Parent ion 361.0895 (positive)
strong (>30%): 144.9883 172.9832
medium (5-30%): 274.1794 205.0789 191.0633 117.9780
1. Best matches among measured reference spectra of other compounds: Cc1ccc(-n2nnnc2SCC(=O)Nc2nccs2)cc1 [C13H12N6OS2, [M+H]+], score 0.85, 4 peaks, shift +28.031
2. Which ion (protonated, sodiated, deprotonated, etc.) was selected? [M+H]+
3. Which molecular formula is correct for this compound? C15H16N6OS2
4. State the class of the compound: Azoles / Tetrazoles
5. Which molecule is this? 2-[(1-Mesityl-1H-tetraazol-5-yl)sulfanyl]-N-(1,3-thiazol-2-yl)acetamide
6. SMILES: Cc1cc(C)c(-n2nnnc2SCC(=O)Nc2nccs2)c(C)c1
7. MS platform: Orbitrap ID-X
8. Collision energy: NCE 30
